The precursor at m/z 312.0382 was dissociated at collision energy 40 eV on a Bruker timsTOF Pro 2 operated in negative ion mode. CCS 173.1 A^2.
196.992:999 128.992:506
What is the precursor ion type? [M-H]-. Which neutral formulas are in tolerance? C13H13ClFN3OS (+0.9 ppm), C9H14F2N3O3PS (-2.2 ppm), C9H12FNO10 (+3.0 ppm), C10H13F2NO6S (+7.4 ppm); 66 CHNOPSFCl formulas within 10 ppm. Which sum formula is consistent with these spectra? C13H13ClFN3OS. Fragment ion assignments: 128.992 C6H3ClF-. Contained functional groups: amide, benzene ring, aryl fluoride, aryl chloride. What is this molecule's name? N-(3-tert-butyl-1,2,4-thiadiazol-5-yl)-2-chloro-6-fluorobenzamide. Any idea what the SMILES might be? CC(C)(C)c1nsc(NC(=O)c2c(F)cccc2Cl)n1.
